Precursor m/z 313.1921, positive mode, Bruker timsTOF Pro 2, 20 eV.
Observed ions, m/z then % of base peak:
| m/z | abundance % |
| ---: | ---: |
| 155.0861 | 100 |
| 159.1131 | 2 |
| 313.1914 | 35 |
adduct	[M+H]+
formula	C19H24N2O2
rdbe	9
smiles	Cc1ccc2ccccc2c1CN1CCCC(O)(CC(N)=O)C1
name	2-{3-hydroxy-1-[(2-methylnaphthalen-1-yl)methyl]piperidin-3-yl}acetamide
